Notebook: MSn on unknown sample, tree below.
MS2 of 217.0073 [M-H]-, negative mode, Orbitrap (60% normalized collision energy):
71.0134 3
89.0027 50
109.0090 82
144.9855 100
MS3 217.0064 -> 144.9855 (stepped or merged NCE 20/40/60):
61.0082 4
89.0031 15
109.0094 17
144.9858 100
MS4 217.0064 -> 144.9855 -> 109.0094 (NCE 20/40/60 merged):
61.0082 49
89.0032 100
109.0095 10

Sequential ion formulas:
C9H7ClFO3- -(FH5O3)-> C9H2Cl- -(ClH)-> C9H-
{"formula": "C9H8ClFO3", "smiles": "Fc1ccc(OC(C)C(=O)O)c(Cl)c1", "name": "2-(2-chloro-4-fluorophenoxy)propanoic acid"}
